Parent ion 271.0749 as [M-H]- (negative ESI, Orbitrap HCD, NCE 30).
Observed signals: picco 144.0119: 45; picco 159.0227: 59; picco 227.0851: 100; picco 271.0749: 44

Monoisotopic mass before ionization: 272.0831. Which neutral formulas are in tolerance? C12H9FN6O (0.0 ppm), C14H12F4O (-0.9 ppm), C12H17FN2S2 (+1.7 ppm), C11H16N2O4S (-3.3 ppm); 19 CHNOPSFCl formulas within 5 ppm. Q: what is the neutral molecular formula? C11H16N2O4S. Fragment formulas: 227.0851 C10H15N2O2S-; 159.0227 C5H7N2O2S-; 144.0119 C5H6NO2S-. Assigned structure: Cn1ccc(S(=O)(=O)N2CCC(C(=O)O)CC2)c1. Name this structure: 1-[(1-methyl-1H-pyrrol-3-yl)sulfonyl]piperidine-4-carboxylic acid.
